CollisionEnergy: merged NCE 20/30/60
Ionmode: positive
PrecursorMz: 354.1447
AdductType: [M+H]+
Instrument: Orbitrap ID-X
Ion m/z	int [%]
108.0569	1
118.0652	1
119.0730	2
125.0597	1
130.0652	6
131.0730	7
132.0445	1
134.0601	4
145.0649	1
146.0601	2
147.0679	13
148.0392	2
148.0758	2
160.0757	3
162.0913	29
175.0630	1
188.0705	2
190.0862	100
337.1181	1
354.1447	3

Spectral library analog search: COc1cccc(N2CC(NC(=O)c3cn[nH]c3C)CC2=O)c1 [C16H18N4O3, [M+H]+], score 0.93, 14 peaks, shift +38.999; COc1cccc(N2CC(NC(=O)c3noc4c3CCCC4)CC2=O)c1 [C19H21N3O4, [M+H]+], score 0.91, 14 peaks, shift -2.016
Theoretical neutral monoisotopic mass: 353.1376
Formula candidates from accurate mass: C19H19N3O4 (-0.4 ppm), C9H23ClF3N7S (-0.6 ppm), C20H20FN3S (+3.5 ppm); 34 CHNOPSFCl formulas within 5 ppm
Chemical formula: C19H19N3O4
Identify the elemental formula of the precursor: C19H20N3O4+
Annotate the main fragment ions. 190.0862 C11H12NO2+; 162.0913 C10H12NO+; 147.0679 C9H9NO+
Which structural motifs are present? amide; lactam; methoxy; benzene ring
Structure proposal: COc1cccc(N2CC(NC(=O)c3cccc(C(N)=O)c3)CC2=O)c1
